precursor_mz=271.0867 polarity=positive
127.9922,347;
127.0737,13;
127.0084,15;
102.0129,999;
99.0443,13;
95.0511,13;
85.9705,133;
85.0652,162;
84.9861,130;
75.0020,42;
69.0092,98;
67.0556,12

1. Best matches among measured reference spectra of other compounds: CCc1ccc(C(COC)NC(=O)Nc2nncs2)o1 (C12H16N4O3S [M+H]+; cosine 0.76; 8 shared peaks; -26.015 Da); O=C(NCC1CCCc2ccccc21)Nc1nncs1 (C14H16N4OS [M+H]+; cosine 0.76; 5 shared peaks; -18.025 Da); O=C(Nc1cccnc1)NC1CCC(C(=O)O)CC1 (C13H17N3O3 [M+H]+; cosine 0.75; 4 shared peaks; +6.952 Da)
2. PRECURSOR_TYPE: [M+H]+
3. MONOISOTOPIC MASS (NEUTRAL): 270.0787
4. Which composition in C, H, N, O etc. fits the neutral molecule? C10H14N4O3S
5. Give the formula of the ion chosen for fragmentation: C10H15N4O3S+
6. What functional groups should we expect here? ester, methoxy, urea
7. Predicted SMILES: COC(=O)CC1(NC(=O)Nc2nncs2)CCC1
8. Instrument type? Bruker timsTOF Pro 2
9. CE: 60 eV
10. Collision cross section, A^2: 227.9
